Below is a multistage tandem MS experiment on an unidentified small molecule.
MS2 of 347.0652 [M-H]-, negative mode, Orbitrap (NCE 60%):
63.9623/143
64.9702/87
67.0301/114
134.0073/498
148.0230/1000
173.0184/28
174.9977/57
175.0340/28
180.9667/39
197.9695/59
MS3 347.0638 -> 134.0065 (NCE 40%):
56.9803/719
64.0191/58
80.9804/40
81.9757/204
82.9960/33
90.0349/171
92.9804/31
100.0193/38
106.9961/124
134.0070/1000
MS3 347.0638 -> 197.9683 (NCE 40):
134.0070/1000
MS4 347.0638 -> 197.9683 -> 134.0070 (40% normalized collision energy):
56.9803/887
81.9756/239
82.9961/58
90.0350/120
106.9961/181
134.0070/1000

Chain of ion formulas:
C15H15N4O2S2- -(C8H11N3O2S)-> C7H4NS-
C15H15N4O2S2- -(C8H11N3)-> C7H4NO2S2- -(O2S)-> C7H4NS-
Formula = C15H16N4O2S2
Smiles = O=S(=O)(NC1CC(Cn2cccn2)C1)c1cnc2ccsc2c1
